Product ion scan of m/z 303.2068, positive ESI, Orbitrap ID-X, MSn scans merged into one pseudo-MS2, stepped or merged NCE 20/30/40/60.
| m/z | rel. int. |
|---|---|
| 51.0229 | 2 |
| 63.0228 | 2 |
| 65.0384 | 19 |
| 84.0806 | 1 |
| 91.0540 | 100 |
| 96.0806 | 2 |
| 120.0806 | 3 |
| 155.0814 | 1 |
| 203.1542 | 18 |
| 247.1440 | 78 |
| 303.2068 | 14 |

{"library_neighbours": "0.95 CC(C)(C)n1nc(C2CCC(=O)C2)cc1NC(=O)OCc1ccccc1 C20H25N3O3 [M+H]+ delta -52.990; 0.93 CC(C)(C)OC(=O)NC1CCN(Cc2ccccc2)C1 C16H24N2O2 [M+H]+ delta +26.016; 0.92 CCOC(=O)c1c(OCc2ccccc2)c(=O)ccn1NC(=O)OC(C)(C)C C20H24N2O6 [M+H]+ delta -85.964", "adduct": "[M+H]+", "neutral_mass": "302.1994", "candidate_formulas": "C18H26N2O2 (+0.3 ppm), C8H24F2N8O2 (+1.6 ppm), C11H26N8S (-2.0 ppm), C13H27ClN6 (+3.1 ppm); 6 CHNOPSFCl formulas within 5 ppm", "formula": "C18H26N2O2", "precursor_ion": "C18H27N2O2+", "diagnostic_ions": "91.0540 = benzyl/tropylium", "smiles": "CC(C)(C)OC(=O)N1CCC2(CN(Cc3ccccc3)C2)C1", "name": "tert-butyl 2-benzyl-2,6-diazaspiro[3.4]octane-6-carboxylate"}
